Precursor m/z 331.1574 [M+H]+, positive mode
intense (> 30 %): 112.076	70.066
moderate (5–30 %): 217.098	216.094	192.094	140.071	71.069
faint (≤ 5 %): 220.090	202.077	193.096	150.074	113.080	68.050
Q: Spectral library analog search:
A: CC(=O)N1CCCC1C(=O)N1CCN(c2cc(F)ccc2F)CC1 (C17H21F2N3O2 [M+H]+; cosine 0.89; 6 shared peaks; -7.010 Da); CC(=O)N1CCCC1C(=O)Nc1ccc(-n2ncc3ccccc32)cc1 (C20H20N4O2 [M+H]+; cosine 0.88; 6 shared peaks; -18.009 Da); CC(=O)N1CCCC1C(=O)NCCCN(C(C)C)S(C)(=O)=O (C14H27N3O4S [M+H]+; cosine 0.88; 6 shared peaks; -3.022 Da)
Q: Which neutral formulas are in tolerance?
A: C9H21ClF2N8O (+1.9 ppm), C17H19FN4O2 (+2.8 ppm), C20H26S2 (+7.7 ppm), C12H22N6O3S (+8.2 ppm); 50 CHNOPSFCl formulas within 10 ppm
Q: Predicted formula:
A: C17H19FN4O2
Q: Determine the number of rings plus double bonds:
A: 10
Q: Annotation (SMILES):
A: CC(=O)N1CCCC1C(=O)Nc1cc(C)n(-c2cccc(F)c2)n1
Q: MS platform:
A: Bruker timsTOF Pro 2
Q: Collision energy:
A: 40 eV
Q: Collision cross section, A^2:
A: 180.5
